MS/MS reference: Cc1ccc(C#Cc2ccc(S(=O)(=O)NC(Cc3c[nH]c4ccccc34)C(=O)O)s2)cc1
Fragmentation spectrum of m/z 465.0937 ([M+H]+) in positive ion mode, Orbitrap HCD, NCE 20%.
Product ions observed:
130.065 [12] [C9H8N+] | 146.060 [6] | 157.076 [22] [C10H9N2+] | 158.084 [37] [C10H10N2+] | 159.092 [87] [C10H11N2+] | 188.071 [100] [C11H10NO2+] | 197.043 [3] [C13H9S+] | 203.082 [27] [C11H11N2O2+] | 213.038 [4] | 221.039 [5] | 261.005 [4] [C13H9O2S2+] | 419.089 [7] [C23H19N2O2S2+]
